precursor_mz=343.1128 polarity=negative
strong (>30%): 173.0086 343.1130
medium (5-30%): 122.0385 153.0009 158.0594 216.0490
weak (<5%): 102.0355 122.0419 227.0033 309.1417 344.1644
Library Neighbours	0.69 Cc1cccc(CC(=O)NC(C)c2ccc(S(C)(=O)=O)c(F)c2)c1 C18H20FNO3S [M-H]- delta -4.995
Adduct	[M-H]-
Candidate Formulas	C13H23F2O6P (+0.1 ppm), C15H21FN2O4S (-1.5 ppm), C14H19F2N4O2P (-3.8 ppm), C10H25ClN6OS2 (-5.5 ppm), C11H25N2O6PS (+8.7 ppm); 80 CHNOPSFCl formulas within 10 ppm
Formula	C15H21FN2O4S
Precursor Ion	C15H20FN2O4S-
Fragments	173.0086 C7H6FO2S-; 153.0009 C7H5O2S-
Smiles	CC(NC(=O)NC1CCOCC1)c1ccc(S(C)(=O)=O)c(F)c1
Instrument	Bruker timsTOF Pro 2
Collision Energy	20/40/60 eV combined
Ccs	183.6
